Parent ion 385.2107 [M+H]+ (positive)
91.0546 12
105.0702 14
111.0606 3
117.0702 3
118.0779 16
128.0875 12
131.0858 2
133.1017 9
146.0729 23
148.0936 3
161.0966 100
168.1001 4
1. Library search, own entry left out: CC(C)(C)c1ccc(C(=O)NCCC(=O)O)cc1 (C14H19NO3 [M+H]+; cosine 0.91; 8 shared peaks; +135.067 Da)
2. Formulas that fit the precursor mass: C13H27F3N8S (+0.7 ppm), C20H27F3N2O2 (+2.5 ppm), C25H30ClF (+3.7 ppm); 66 CHNOPSFCl formulas within 10 ppm
3. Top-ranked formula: C20H27F3N2O2
4. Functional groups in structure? amide, benzene ring, pyrrolidine, trifluoromethyl
5. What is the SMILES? c1cc(C(=O)NCC(=O)N2CCC(C(F)(F)F)C2(C)C)ccc1C(C)(C)C
6. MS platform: Bruker timsTOF Pro 2
7. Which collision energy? 60 eV
8. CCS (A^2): 198.9
